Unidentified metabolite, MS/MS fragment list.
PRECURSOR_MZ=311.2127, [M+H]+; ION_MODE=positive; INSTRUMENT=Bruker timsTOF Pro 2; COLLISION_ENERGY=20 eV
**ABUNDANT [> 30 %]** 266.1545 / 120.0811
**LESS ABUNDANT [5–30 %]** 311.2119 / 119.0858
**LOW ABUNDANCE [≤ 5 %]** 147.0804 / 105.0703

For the [M+H]+ case the neutral comes to 311.2127 - 1.0073 = 310.2054 Da.
Exam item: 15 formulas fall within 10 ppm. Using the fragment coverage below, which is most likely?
C17H27FN2O2 -0.8 ppm, 53%
C20H26N2O +2.9 ppm, 100%
C17H30N2OS -7.9 ppm, 53%
The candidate C20H26N2O wins on explained fragment intensity; error +2.9 ppm, RDBE 9.
Assigned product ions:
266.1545 C18H20NO+, loss of dimethylamine or ethylamine (C2H7N)
147.0804 C10H11O+, loss of C10H16N2
120.0811 C8H10N+, loss of C12H17NO
119.0858 C9H11+, loss of C11H16N2O
With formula C20H26N2O, the structure that explains the spectrum is Cc1cccc(CCC(=O)NCC(c2ccccc2)N(C)C)c1.
